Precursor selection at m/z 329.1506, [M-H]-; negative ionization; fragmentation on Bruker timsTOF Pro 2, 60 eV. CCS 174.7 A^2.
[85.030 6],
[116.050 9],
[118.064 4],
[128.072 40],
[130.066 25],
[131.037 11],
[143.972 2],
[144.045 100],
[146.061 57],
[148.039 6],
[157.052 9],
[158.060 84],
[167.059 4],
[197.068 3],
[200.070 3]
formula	C18H22N2O4
precursor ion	C18H21N2O4-
rdbe	9
smiles	CC1(C(=O)O)CCN(C(=O)CCC2Cc3ccccc3NC2=O)C1
